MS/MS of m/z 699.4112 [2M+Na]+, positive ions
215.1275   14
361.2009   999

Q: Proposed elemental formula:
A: C20H26N4O
Q: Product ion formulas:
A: 361.2009 C20H26N4NaO+
Q: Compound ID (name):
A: 2-(2,6-dimethylphenyl)-N-methyl-N-{[1-(pyridazin-3-yl)pyrrolidin-2-yl]methyl}acetamide
Q: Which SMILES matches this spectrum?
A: Cc1cccc(C)c1CC(=O)N(C)CC1CCCN1c1cccnn1
Q: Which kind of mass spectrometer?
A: Bruker timsTOF Pro 2
Q: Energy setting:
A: 20/40/60 eV combined
Q: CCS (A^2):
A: 244.8
